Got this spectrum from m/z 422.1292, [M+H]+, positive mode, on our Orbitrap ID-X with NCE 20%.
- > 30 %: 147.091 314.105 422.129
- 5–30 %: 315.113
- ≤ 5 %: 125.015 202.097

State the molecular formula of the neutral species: C20H24ClN3O3S
What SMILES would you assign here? C1Cc2cc(NC(=O)NCc3ccc(Cl)cc3)ccc2N(S(=O)(=O)CCC)C1
